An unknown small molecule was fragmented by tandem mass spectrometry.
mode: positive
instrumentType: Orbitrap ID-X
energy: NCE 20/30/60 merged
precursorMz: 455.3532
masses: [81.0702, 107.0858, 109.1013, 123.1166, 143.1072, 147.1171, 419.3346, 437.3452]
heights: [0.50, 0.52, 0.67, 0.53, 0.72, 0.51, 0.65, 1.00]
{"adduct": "[M+H-2H2O]+", "formula": "C30H50O5", "name": "Cycloastragenol", "smiles": "CC(C)(O)C1CCC(C)(C2C(O)CC3(C)C4CC(O)C5C(C)(C)C(O)CCC56CC46CCC23C)O1"}
